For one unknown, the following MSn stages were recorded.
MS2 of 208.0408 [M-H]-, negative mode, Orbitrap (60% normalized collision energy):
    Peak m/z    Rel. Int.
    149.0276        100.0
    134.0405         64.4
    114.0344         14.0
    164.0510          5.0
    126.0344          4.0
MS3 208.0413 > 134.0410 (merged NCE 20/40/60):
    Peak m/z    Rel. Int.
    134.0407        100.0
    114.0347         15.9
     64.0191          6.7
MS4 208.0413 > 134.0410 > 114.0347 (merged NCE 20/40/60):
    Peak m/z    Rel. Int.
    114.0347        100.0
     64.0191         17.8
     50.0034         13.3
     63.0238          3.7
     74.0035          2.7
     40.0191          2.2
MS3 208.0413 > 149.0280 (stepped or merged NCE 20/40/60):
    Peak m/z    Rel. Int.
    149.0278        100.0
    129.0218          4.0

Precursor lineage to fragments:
C10H7FNO3- -(C2H2O3)-> C8H5FN- -(FH)-> C8H4N-
C10H7FNO3- -(C2H3O2)-> C8H4FNO-
Formula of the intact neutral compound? C10H8FNO3
Canonical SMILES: O=C(O)CN1C(=O)Cc2cc(F)ccc21
